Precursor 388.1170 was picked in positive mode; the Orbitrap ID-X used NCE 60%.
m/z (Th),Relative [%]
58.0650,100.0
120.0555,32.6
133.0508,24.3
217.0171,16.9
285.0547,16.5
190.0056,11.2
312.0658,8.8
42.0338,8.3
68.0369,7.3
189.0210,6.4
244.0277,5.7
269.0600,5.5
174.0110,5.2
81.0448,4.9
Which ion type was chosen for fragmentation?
[M+H]+
Formula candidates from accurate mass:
C18H18ClN5O3 (-0.2 ppm), C13H23FNO9P (+0.7 ppm), C15H18F5NO5 (-2.0 ppm), C19H13F4N5 (-2.5 ppm); 67 CHNOPSFCl formulas within 5 ppm
Which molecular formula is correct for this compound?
C18H18ClN5O3
Give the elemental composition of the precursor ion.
C18H19ClN5O3+
double_bond_equivalents:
12
SMILES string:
CC(CO)NC(=O)c1cc(-c2ccc(Cl)cc2)nn(-c2cnn(C)c2)c1=O
